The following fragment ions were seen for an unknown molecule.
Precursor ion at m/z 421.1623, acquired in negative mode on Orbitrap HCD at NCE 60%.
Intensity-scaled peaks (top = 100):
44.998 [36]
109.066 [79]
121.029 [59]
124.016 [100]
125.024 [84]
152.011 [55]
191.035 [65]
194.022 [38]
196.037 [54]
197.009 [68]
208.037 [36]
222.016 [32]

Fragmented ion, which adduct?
[M+Cl]-
Neutral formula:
C19H30O8
Structure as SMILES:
CC1=CC(=O)CC(C)(C)C1C=CC(CO)OC1OC(CO)C(O)C(O)C1O
